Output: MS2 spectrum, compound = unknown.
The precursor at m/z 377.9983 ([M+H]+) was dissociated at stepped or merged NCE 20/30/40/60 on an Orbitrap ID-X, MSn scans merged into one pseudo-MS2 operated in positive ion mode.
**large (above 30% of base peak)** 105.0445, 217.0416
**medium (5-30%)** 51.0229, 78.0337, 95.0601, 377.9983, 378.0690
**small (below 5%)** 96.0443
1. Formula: C15H9Cl2N5OS
2. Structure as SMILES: c1cc(OCc2nn3c(-c4ccncc4)nnc3s2)c(Cl)cc1Cl
